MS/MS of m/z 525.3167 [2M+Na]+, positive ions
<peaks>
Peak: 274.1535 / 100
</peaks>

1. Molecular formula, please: C13H21N3O2
2. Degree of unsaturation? 5
3. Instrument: Bruker timsTOF Pro 2
4. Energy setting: 60 eV
5. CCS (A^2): 246.5
